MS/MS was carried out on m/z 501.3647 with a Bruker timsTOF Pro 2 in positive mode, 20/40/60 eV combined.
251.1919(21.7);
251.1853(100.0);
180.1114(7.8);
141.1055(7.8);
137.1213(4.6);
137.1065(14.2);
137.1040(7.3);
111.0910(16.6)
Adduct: [2M+H]+
Neutral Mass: 250.1794
Formula: C13H22N4O
Fragments: 251.1853 C13H23N4O+; 180.1114 C9H14N3O+; 137.1065 C8H13N2+; 111.0910 C6H11N2+
Rdbe: 5
Name: N-[1-(1,3,5-trimethyl-1H-pyrazol-4-yl)ethyl]pyrrolidine-1-carboxamide
Smiles: Cc1nn(C)c(C)c1C(C)NC(=O)N1CCCC1
